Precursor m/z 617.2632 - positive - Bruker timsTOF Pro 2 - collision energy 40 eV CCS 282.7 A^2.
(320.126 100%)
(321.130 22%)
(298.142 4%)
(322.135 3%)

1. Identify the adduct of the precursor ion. [2M+Na]+
2. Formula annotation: C18H19NO3
